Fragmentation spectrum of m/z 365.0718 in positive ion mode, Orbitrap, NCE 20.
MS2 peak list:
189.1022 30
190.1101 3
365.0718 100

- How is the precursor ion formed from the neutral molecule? [M+H]+
- Proposed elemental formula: C17H17ClN2O3S
- Ring/double-bond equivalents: 10
- Suggested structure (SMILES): O=C1CCCCN1c1ccc(NS(=O)(=O)c2ccccc2Cl)cc1
